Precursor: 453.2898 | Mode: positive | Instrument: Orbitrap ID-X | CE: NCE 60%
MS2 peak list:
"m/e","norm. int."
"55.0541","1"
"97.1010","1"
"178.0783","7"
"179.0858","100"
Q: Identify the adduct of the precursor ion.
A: [M+H]+
Q: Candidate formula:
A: C31H36N2O
Q: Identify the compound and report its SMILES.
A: Cc1cc(C)c(NC(=O)N(Cc2ccc3c(c2)Cc2ccccc2-3)C2CCCCCC2)c(C)c1
